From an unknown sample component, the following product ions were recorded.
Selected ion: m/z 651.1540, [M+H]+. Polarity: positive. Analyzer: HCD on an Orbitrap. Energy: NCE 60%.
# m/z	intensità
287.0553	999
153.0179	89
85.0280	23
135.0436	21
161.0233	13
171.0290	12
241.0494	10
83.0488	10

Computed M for [M+H]+: 651.1540 - 1.0073 = 650.1467
Mass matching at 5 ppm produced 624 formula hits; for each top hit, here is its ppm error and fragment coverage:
C28H33F3O10S2 0.0 ppm, 100%
C36H23N6O5P 0.0 ppm, 100%
C22H27FN6O16 -0.1 ppm, 100%
C29H30O17 -2.4 ppm, 100%
Rather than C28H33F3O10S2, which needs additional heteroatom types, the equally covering C29H30O17 is selected (-2.4 ppm, RDBE 15).
The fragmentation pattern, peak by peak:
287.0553 C15H11O6+, loss of C14H20O11
153.0179 C7H5O4+, loss of C22H26O13; flavonoid A-ring RDA ion (1,3A+)
Structural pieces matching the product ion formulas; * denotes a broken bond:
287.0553 *Oc1cc(O)c2c(=O)cc(-c3ccc(O)c(O)c3)oc2c1
Superclass/class: Flavonoid glycosides
Formula C29H30O17 - structure CC(=O)OC1C(O)C(C)OC(OC2C(Oc3cc(O)c4c(=O)cc(-c5ccc(O)c(O)c5)oc4c3)OC(C(=O)O)C(O)C2O)C1O.
